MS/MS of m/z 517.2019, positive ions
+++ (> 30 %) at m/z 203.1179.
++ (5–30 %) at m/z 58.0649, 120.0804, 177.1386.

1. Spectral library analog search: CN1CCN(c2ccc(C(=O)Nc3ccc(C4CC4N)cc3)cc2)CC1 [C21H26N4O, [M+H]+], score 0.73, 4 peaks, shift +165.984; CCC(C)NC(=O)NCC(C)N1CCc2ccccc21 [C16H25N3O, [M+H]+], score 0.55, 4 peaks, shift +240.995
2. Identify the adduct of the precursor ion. [M+H]+
3. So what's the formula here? C27H28N6O3S
4. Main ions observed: 203.1179 C12H15N2O+; 177.1386 C11H17N2+; 120.0804 C8H10N+; 58.0649 C3H8N+
5. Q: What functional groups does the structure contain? amide; tertiary amine; aniline nitrogen; sulfonamide; benzene ring; piperazine; pyrazole
6. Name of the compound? bpr1j-097
7. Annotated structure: CN1CCN(c2ccc(C(=O)Nc3cc(-c4cccc(NS(=O)(=O)c5ccccc5)c4)[nH]n3)cc2)CC1
8. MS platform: Orbitrap ID-X
9. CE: 45% (normalized)
